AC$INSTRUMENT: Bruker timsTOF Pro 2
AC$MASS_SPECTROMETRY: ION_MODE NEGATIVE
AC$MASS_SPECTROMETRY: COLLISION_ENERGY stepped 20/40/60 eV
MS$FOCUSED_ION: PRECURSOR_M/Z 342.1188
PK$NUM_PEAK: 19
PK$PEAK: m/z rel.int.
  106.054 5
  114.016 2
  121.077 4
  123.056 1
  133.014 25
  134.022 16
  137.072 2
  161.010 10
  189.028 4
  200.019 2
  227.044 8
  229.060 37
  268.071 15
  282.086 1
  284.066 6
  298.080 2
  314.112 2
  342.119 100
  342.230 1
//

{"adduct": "[M-H]-", "formula": "C14H16F3N5O2", "smiles": "COC1CN(C(=O)c2c[nH]c(C(F)(F)F)c2)CC1c1cn(C)nn1"}
